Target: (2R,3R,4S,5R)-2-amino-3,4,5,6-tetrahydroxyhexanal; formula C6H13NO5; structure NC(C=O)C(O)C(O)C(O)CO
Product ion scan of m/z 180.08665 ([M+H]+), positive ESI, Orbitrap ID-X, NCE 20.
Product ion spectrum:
strong (>30%): 60.04410 72.04404 84.04405 144.06538 162.07603
medium (5-30%): 44.04929 69.03315 70.06477 85.02806 96.04406 97.02812 98.05973 114.05472 126.05471 127.03870
